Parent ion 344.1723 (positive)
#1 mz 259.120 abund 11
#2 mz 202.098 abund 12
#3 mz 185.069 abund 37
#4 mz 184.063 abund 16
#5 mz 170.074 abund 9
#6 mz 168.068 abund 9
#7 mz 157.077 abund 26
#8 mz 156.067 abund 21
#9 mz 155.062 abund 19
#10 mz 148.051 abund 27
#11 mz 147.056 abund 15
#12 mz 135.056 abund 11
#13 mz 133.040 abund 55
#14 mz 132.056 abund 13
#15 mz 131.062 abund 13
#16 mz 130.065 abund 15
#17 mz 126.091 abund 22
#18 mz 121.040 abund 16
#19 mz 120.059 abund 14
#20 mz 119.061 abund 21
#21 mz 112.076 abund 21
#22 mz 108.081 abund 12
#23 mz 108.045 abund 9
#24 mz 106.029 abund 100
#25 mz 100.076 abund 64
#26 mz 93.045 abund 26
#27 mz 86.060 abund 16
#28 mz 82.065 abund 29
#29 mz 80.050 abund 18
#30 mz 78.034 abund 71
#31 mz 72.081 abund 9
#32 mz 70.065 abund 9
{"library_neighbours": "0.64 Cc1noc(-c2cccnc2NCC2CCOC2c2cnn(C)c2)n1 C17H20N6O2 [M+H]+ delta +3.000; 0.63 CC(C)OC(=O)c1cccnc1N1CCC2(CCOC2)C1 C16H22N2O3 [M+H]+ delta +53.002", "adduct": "[M+H]+", "formula": "C17H21N5O3", "precursor_ion": "C17H22N5O3+", "fragments": "148.051 C7H6N3O+, 106.029 C6H4NO+, 100.076 C5H10NO+, 82.065 C5H8N+, 78.034 C5H4N+", "smiles": "CC(=O)N1CCOC2CCN(c3ncccc3-c3nc(C)no3)CC21", "name": "1-{6-[3-(3-methyl-1,2,4-oxadiazol-5-yl)pyridin-2-yl]-octahydro-2H-pyrido[4,3-b][1,4]oxazin-4-yl}ethan-1-one", "instrument": "Bruker timsTOF Pro 2", "collision_energy": "60 eV", "ccs": "176.2"}
